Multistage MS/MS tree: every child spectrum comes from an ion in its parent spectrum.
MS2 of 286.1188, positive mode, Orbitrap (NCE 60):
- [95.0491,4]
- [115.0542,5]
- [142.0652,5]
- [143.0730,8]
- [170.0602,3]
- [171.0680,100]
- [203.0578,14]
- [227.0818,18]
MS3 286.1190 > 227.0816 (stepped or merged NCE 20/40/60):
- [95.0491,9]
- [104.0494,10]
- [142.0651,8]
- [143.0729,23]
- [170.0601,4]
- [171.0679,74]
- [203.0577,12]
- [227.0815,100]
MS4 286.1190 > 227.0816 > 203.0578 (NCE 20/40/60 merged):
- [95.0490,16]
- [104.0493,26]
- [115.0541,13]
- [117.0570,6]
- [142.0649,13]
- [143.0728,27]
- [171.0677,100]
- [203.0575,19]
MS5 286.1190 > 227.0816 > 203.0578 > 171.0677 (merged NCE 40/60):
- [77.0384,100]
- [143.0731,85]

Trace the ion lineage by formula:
C15H16N3O3+ -(C2H5NO)-> C13H11N2O2+
What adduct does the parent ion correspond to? [M+H]+. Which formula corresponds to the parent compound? C15H15N3O3. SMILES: CNC(=O)CNC(=O)c1ccnc(Oc2ccccc2)c1.
